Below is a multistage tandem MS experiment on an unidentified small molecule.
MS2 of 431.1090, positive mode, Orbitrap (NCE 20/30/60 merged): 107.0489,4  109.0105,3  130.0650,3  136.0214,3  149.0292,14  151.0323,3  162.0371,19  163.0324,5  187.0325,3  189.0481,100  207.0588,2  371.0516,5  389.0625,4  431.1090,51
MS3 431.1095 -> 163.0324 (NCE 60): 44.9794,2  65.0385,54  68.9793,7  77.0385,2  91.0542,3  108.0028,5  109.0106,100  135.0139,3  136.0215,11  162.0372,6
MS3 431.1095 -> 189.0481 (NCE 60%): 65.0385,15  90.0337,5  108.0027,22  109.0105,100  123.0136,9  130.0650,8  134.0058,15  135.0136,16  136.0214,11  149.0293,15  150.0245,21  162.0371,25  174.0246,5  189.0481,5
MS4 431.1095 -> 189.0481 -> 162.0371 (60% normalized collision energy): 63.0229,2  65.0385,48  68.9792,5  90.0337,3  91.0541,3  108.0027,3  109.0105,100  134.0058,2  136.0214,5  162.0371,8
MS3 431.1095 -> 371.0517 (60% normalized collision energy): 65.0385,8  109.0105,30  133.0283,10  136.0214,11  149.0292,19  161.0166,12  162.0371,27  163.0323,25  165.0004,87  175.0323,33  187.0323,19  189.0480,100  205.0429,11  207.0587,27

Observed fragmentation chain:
C21H23N2O4S2+ -(C13H16O4S)-> C8H7N2S+
C21H23N2O4S2+ -(C11H14O4S)-> C10H9N2S+ -(CHN)-> C9H8NS+
C21H23N2O4S2+ -(C3H8O)-> C18H15N2O3S2+
{"adduct": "[M+H]+", "formula": "C21H22N2O4S2", "smiles": "S(=O)(=O)(c1ccc(CC(=O)OC2CN(c3nc4ccccc4s3)C2)cc1)C(C)C"}
